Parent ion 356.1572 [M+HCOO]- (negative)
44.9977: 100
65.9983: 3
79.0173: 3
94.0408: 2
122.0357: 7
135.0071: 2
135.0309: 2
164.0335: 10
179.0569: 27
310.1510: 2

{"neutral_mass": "311.1594", "candidate_formulas": "C13H21N5O4 (-1.1 ppm), C8H22ClN9O2 (+1.6 ppm), C12H25NO8 (+3.2 ppm), C13H24ClF2N3O (+4.5 ppm); 10 CHNOPSFCl formulas within 5 ppm", "formula": "C13H21N5O4", "rdbe": "6", "class": "Imidazopyrimidines / Purines and purine derivatives", "groups": "alcohol; tertiary amine; imidazole; pyrimidine", "smiles": "CN(CCO)CC(O)Cn1cnc2c1c(=O)n(C)c(=O)n2C", "name": "Xanthinol", "instrument": "Orbitrap ID-X, MSn scans merged into one pseudo-MS2", "collision_energy": "stepped or merged NCE 15/20/40/60"}
